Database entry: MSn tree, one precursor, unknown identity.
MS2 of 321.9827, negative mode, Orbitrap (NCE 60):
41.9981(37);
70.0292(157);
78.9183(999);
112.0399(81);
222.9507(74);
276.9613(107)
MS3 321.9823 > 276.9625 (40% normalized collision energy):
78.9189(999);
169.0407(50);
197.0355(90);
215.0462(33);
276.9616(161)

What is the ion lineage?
C12H9BrN3O3- -(CH3NO)-> C11H6BrN2O2-
1. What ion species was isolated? [M-H]-
2. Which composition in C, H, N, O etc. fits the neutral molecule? C12H10BrN3O3
3. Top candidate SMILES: O=C1CCC(N2Cc3cc(Br)cnc3C2=O)C(=O)N1
4. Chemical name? 3-(3-bromo-7-oxo-5,7-dihydro-6H-pyrrolo[3,4-b]pyridin-6-yl)piperidine-2,6-dione
